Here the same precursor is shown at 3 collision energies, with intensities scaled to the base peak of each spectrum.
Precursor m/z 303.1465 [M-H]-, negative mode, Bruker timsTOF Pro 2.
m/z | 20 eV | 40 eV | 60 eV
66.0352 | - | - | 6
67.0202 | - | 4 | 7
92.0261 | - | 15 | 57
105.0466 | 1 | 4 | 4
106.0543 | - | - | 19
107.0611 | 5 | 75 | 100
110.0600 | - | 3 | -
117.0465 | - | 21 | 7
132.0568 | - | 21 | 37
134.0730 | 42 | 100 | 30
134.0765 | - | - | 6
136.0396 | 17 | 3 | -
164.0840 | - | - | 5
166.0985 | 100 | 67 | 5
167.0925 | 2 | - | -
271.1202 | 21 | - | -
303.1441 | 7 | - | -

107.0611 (C6H7N2-) becomes the base peak at high energy, while 166.0985 (C8H12N3O-) holds that role at low energy.
FORMULA: C15H20N4O3
SMILES: COC1CC(c2ncc[nH]2)N(C(=O)Cc2c(C)noc2C)C1
